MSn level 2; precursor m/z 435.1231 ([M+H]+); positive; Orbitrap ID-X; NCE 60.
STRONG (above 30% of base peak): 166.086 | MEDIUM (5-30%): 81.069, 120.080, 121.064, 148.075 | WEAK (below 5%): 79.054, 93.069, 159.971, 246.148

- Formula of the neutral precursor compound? C22H24Cl2N2O3
- Double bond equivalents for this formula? 11
- Identify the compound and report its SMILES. O=C(Nc1ccc(Cl)c(Cl)c1)C1CCC(N2C(=O)C3C4CCC(C4)C3C2=O)CC1
